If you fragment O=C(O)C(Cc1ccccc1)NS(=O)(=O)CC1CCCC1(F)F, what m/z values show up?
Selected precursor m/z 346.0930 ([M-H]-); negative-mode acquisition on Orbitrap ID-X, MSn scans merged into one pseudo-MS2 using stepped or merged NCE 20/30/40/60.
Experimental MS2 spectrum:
low abundance (up to 5%):
61.970 [NOS-] / 91.055 [C7H7-] / 163.023 [C6H8FO2S-]
less abundant (5 to 30%):
64.970 [HO2S-] / 72.009 [C2H2NO2-] / 78.973 [HNO2S-] / 79.981 [H2NO2S-] / 94.066 / 103.055 [C8H7-] / 178.034 [C6H9FNO2S-] / 198.040 [C6H10F2NO2S-]
abundant (over 30%):
63.962 [O2S-] / 147.045 [C9H7O2-] / 164.071 [C9H10NO2-] / 183.029 [C6H9F2O2S-] / 346.093 [C15H18F2NO4S-]
